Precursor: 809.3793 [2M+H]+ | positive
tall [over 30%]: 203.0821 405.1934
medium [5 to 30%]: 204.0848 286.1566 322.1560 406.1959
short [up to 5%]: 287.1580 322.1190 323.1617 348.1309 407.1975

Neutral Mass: 404.1848
Formula: C23H24N4O3
Fragments: 405.1934 C23H25N4O3+; 322.1560 C19H20N3O2+; 322.1190 C18H16N3O3+; 286.1566 C16H20N3O2+; 203.0821 C11H11N2O2+
Smiles: O=C(Nc1cccc(C(=O)N2CCCCC2c2nc3ccccc3o2)c1)NC1CC1
Instrument: Bruker timsTOF Pro 2
Collision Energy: 40 eV
Ccs: 284.8
